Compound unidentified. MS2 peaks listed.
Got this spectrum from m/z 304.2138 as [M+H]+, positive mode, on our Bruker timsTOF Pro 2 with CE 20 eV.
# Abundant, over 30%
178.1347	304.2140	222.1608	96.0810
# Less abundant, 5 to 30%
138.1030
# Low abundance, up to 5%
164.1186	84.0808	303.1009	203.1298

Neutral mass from [M+H]+: 304.2138 - 1.0073 = 303.2065 Da.
Against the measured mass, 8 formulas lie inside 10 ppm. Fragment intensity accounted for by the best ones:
C13H26FN5O2 -1.7 ppm, 97%
C16H25N5O +2.0 ppm, 99%
C14H30N3O2P -3.4 ppm, 25%
C15H29NO5 +6.4 ppm, 25%
Since C16H25N5O explains more fragment intensity than any rival, it was chosen (+2.0 ppm, RDBE 7).
The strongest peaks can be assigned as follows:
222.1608 C12H20N3O+, loss of C4H6N2
178.1347 C10H16N3+, loss of C6H10N2O
164.1186 C9H14N3+, loss of C7H12N2O
138.1030 C7H12N3+, loss of C9H14N2O
96.0810 C6H10N+, loss of C10H16N4O
84.0808 C5H10N+, loss of C11H16N4O
These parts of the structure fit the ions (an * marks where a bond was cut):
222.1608 *CC1CCCN1Cc1noc(C(C)(C)C)n1
178.1347 *CN1CCCC1Cn1cc(C)cn1
164.1186 *N1CCCC1Cn1cc(C)cn1
96.0810 *CC1CCCN1C*
Solution: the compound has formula C16H25N5O and SMILES Cc1cnn(CC2CCCN2Cc2noc(C(C)(C)C)n2)c1.
